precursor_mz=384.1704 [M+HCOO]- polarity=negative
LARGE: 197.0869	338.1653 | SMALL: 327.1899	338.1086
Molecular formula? C15H25N5O2S. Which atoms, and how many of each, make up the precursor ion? C16H26N5O4S-. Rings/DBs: 6. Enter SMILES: Cc1nsc(N2CCCN(C(=O)NC3CCC(O)CC3)CC2)n1. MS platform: Bruker timsTOF Pro 2. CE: 20 eV. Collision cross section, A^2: 196.6.
